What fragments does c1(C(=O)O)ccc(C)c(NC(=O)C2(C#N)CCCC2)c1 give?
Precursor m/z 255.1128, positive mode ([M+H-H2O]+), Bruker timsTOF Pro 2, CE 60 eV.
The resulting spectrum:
strong (>30%): 67.055 [C5H7+] 77.039 [C6H5+] 104.050 [C7H6N+]
medium (5-30%): 78.033 [C5H4N+] 79.054 [C6H7+] 91.055 [C7H7+] 105.035 [C7H5O+] 107.049 [C7H7O+] 115.055 116.050 [C8H6N+] 117.058 [C8H7N+] 127.054 130.066 132.046 [C8H6NO+] 143.074 156.082 157.089 184.076 [C12H10NO+]
